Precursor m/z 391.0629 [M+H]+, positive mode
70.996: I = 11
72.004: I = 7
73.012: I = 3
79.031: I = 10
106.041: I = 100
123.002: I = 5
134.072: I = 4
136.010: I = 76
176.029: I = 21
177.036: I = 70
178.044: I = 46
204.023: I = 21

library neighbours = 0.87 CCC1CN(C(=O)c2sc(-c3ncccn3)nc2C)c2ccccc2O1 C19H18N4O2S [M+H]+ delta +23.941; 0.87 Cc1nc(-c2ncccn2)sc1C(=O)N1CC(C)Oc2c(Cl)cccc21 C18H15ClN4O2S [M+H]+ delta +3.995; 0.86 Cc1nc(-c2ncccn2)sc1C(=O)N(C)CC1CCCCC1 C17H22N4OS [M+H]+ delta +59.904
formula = C17H15ClN4O3S
smiles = COc1cc(OC)c(NC(=O)c2sc(-c3ncccn3)nc2C)cc1Cl
instrument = Bruker timsTOF Pro 2
collision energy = 60 eV
ccs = 190.4
